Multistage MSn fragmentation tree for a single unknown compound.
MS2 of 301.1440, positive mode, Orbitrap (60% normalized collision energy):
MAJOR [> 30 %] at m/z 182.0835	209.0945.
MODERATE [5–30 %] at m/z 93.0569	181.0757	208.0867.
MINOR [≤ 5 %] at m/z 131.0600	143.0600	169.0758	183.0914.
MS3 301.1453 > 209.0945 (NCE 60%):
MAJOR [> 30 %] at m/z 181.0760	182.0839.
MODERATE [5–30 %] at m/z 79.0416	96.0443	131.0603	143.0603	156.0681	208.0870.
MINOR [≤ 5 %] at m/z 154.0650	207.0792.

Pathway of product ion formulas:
C19H17N4+ -(C6H6N)-> C13H11N3+
{"adduct": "[M+H]+", "formula": "C19H16N4", "smiles": "c1cccn2cc(-c3ccc(NCc4cccnc4)cc3)nc12", "name": "4-{imidazo[1,2-a]pyridin-2-yl}-N-[(pyridin-3-yl)methyl]aniline"}
